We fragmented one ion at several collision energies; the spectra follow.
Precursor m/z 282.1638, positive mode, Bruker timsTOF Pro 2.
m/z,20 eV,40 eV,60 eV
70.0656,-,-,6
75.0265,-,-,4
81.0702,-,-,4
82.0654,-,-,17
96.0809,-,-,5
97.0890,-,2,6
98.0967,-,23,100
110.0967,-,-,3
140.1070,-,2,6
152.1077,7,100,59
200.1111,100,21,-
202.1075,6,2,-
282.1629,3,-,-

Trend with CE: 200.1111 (C10H18NOS+) dominant early, 98.0967 (C6H12N+) dominant late.
Q: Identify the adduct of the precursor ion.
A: [M+H]+
Q: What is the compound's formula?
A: C14H23N3OS
Q: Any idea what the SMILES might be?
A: CSCCC(=O)N1CCCCC1Cn1cc(C)cn1
